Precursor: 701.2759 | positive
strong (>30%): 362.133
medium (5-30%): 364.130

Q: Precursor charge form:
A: [2M+Na]+
Q: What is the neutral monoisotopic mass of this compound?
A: 339.1428
Q: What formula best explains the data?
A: C13H23F2N3O3S
Q: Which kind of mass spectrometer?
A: Bruker timsTOF Pro 2
Q: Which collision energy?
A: stepped 20/40/60 eV
Q: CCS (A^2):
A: 242.9
